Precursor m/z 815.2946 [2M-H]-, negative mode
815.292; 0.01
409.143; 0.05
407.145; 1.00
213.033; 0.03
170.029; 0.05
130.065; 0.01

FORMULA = C23H24N2O3S
PRECURSOR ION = C46H47N4O6S2-
FRAGMENTS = 170.029 C7H8NO2S-
RDBE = 13
SMILES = Cc1ccc(C(NC(=O)c2cc(S(N)(=O)=O)ccc2C)c2ccccc2)cc1C
INSTRUMENT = Bruker timsTOF Pro 2
COLLISION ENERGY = 20/40/60 eV combined
CCS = 276.9
